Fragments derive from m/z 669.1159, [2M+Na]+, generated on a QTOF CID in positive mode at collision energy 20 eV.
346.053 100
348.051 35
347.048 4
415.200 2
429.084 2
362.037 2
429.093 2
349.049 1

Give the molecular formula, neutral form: C15H12ClF2N3O.
